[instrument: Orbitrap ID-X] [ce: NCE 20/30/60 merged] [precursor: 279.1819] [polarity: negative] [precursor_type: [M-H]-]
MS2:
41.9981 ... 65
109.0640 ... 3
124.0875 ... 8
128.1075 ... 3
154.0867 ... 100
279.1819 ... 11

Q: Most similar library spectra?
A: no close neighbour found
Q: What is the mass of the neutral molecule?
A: 280.1899
Q: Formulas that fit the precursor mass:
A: C9H25ClN8 (+0.4 ppm), C13H28O6 (+2.1 ppm), C14H24N4O2 (-2.7 ppm)
Q: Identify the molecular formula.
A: C14H24N4O2
Q: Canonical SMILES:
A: OC1(CNC(=O)Nc2cn(C)nc2CC)CCCCC1
